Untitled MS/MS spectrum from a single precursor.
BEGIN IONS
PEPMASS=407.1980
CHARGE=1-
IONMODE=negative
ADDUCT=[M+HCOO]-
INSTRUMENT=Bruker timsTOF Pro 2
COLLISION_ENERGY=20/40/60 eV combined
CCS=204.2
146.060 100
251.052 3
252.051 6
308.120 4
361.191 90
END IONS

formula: C23H26N2O2
smiles: CC1(c2ccccc2)CCC(NC(=O)C2CNC(=O)c3ccccc32)CC1
name: N-(4-methyl-4-phenylcyclohexyl)-1-oxo-1,2,3,4-tetrahydroisoquinoline-4-carboxamide
